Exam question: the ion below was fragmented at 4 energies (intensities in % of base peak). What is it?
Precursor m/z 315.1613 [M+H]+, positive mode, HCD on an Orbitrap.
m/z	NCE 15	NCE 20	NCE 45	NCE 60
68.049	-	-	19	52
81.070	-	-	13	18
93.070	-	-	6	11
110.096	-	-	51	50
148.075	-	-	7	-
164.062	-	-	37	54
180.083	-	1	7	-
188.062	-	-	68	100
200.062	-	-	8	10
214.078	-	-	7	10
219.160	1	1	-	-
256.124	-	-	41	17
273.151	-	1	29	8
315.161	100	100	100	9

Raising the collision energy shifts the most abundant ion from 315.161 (C17H20FN4O+) to 188.062 (C10H7FN3+).
Question: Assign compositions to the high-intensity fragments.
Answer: 273.151 C15H18FN4+; 256.124 C15H15FN3+; 214.078 C12H9FN3+; 200.062 C11H7FN3+; 188.062 C10H7FN3+; 164.062 C8H7FN3+; 110.096 C7H12N+; 93.070 C7H9+
Question: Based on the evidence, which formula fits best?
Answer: C17H19FN4O
Question: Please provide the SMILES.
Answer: CC(=O)N1CC2CC(C)N(c3ncnc4cc(F)ccc34)C2C1
